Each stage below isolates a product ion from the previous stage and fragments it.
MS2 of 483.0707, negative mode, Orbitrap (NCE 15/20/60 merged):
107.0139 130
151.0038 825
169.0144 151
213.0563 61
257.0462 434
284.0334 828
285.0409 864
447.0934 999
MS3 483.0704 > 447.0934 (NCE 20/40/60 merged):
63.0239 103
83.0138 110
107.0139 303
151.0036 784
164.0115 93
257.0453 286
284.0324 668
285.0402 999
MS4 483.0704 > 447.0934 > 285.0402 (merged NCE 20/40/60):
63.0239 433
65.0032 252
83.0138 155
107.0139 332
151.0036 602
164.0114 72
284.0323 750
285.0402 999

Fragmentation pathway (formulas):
C21H20ClO11- -(ClH)-> C21H19O11- -(C6H10O5)-> C15H9O6-
{"adduct": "[M+Cl]-", "formula": "C21H20O11", "class": "Phenylpropanoids and polyketides > Flavonoids > Flavonoid glycosides", "smiles": "O=c1c(O)c(-c2ccc(O)cc2)oc2cc(OC3OC(CO)C(O)C(O)C3O)cc(O)c12"}
